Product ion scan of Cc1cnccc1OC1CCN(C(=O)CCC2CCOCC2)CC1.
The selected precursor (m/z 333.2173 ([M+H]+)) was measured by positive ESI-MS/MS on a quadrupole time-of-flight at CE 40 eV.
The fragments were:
# +++ [over 30%]
110.061
# ++ [5 to 30%]
84.081 95.086
# + [up to 5%]
123.081 141.091 93.071
